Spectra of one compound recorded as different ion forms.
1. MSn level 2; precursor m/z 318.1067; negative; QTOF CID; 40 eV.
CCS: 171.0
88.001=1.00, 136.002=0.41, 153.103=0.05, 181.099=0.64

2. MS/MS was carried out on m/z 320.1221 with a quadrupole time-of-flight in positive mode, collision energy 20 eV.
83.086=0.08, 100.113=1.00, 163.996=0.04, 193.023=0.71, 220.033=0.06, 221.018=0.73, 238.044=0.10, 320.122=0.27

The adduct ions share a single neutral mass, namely 319.1140 from 318.1067 as [M-H]-, 319.1148 from 320.1221 as [M+H]+.
Formula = C13H16F3N3O3
Fragments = from the [M-H]- precursor, 181.099 C9H13N2O2-, 153.103 C8H13N2O-, 136.002 C4HF3NO-, 88.001 C3F2N-
Smiles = O=C(CNC(=O)c1ncoc1C(F)(F)F)NC1CCCCC1
